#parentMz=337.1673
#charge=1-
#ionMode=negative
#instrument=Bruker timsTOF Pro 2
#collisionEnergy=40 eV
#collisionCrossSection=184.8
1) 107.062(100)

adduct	[M-H]-
formula	C19H22N4O2
smiles	Cc1cnccc1NC(=O)NCC1CC(=O)N(Cc2ccccc2)C1
